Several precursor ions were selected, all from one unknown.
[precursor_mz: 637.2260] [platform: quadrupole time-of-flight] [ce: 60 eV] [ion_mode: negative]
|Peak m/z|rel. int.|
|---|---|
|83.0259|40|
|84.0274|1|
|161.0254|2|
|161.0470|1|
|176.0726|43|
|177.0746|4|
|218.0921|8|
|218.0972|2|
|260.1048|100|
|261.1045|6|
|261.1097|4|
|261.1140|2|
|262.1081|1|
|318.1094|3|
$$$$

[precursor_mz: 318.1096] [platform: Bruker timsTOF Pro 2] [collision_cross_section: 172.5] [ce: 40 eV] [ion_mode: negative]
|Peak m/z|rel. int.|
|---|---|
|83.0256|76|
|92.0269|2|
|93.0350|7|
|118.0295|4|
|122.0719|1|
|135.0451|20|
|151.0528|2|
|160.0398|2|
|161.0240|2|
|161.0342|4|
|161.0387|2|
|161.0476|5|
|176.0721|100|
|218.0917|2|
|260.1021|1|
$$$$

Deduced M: 319.1166 from 637.2260 as [2M-H]-; 319.1169 from 318.1096 as [M-H]-.
So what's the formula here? C15H17N3O5
Which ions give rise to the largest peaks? from the [2M-H]- precursor, 318.1094 C15H16N3O5-, 260.1048 C13H14N3O3-, 218.0921 C11H12N3O2-, 176.0726 C10H10NO2-, 83.0259 C3H3N2O-
Give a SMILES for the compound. Cc1nc(C(C)(C)NC(=O)c2cccc(OCC(=O)O)c2)no1
